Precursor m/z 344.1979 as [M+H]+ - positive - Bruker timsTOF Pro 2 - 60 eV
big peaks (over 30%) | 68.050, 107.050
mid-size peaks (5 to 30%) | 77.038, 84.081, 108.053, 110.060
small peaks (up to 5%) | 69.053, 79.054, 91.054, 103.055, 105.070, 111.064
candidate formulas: C19H25N3O3 (+3.0 ppm), C14H31FNO5P (-5.1 ppm), C15H29F3NO2P (+5.3 ppm), C12H22FN9O2 (+7.5 ppm); 39 CHNOPSFCl formulas within 10 ppm
formula: C19H25N3O3
precursor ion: C19H26N3O3+
fragments: 110.060 C6H8NO+; 107.050 C7H7O+; 68.050 C4H6N+
diagnostic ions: 107.050 = hydroxybenzyl; 77.038 = phenyl
smiles: Cc1noc(C)c1COc1ccc(CNC2CCCCNC2=O)cc1
